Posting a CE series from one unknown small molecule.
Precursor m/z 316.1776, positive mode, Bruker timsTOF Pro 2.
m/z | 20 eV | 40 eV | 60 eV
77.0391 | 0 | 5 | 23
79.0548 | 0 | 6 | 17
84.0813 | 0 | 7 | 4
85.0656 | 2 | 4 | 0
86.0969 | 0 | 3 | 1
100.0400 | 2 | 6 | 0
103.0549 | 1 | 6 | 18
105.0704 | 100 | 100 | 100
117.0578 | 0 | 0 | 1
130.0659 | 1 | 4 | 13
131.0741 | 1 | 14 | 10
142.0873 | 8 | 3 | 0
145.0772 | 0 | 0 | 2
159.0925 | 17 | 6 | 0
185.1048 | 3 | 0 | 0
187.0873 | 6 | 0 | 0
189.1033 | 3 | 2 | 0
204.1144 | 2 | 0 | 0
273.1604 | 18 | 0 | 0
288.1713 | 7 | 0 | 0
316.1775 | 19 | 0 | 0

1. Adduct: [M+H]+
2. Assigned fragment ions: 105.0704 C8H9+; 103.0549 C8H7+; 79.0548 C6H7+; 77.0391 C6H5+
3. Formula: C16H21N5O2
4. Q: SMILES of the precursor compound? O1CCCC1CNC(=O)Cn1nnc(Cc2ccccc2C)n1
